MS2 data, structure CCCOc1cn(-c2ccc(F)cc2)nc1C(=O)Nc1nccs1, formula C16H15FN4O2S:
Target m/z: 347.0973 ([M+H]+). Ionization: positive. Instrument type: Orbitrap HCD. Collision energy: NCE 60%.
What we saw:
[
	m/z = 70.0651 intensity = 87
	m/z = 80.0494 intensity = 121
	m/z = 98.0600 intensity = 48
	m/z = 122.0400 intensity = 1000
	m/z = 123.0352 intensity = 52
	m/z = 124.0557 intensity = 69
	m/z = 136.0557 intensity = 44
	m/z = 149.0509 intensity = 43
	m/z = 174.0714 intensity = 96
	m/z = 177.0459 intensity = 73
	m/z = 191.0615 intensity = 52
	m/z = 192.0819 intensity = 75
	m/z = 205.0410 intensity = 618
	m/z = 219.0928 intensity = 64
	m/z = 223.0515 intensity = 292
	m/z = 229.0773 intensity = 212
]
